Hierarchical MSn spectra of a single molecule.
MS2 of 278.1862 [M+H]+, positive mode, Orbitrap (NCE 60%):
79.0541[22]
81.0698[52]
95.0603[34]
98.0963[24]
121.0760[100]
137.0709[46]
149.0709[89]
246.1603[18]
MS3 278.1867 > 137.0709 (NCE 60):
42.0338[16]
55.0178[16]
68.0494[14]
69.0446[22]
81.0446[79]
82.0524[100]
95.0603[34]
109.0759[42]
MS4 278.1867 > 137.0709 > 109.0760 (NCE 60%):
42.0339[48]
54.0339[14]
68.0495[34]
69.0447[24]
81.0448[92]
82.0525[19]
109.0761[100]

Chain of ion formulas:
C15H24N3O2+ -(C8H15NO)-> C7H9N2O+ -(CO)-> C6H9N2+
Q: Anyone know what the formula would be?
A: C15H23N3O2
Q: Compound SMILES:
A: O(C)C1(CNC(=O)C2CCc3nccn3C2)CCCC1
